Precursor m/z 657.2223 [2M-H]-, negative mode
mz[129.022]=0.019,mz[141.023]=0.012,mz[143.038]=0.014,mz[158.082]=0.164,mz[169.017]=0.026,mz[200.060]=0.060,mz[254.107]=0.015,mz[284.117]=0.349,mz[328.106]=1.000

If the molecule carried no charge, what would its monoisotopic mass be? 329.1142. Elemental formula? C14H20ClN3O4. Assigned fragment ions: 328.106 C14H19ClN3O4-; 284.117 C13H19ClN3O2-; 200.060 C8H11ClN3O-; 158.082 C7H12NO3-. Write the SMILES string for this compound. Cc1nn(CC(=O)N(CC(=O)O)C2CCOCC2)c(C)c1Cl. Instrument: Bruker timsTOF Pro 2. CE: 40 eV. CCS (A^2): 261.5.
